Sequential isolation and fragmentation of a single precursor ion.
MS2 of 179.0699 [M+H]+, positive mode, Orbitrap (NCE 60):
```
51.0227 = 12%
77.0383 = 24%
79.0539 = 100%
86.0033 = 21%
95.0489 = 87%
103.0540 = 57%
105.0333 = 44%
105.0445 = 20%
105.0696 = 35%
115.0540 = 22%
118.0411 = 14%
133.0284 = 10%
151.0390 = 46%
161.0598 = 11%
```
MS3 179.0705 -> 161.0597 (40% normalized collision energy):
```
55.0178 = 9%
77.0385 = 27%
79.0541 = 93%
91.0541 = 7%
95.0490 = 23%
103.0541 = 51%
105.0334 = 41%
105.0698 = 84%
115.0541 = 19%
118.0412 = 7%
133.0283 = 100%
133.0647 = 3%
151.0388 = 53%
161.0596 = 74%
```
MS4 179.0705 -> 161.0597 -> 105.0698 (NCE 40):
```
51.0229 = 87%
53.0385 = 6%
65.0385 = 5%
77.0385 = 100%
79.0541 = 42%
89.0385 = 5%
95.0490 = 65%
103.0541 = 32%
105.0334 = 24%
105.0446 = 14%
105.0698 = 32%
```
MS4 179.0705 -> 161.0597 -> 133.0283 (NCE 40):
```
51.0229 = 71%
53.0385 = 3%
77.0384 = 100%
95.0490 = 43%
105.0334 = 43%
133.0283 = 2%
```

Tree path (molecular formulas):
C10H11O3+ -(H2O)-> C10H9O2+ -(C2O2)-> C8H9+
C10H11O3+ -(H2O)-> C10H9O2+ -(C2H4)-> C8H5O2+
- Formula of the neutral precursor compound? C10H10O3
- Any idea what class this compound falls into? Coumarans
- Which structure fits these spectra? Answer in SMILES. C(=O)(O)c1cccc2c1OC(C)C2
